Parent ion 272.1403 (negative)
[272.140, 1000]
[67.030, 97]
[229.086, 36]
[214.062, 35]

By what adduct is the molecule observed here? [M-H]-
Formula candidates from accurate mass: C15H19N3O2 (-0.6 ppm), C12H23ClF3N (+1.7 ppm), C8H19N9S (-3.1 ppm), C10H22F3N3S (-3.9 ppm), C12H20FN3O3 (-4.7 ppm); 8 CHNOPSFCl formulas within 5 ppm
What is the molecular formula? C15H19N3O2
Any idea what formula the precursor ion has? C15H18N3O2-
What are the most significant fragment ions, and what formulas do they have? 229.086 C12H11N3O2-; 214.062 C11H8N3O2-; 67.030 C3H3N2-
What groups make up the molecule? amide; benzene ring; pyrazole
Propose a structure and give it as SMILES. CC(C)Oc1ccc(C(C)NC(=O)c2cn[nH]c2)cc1
Instrument: Orbitrap ID-X
Energy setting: NCE 20%
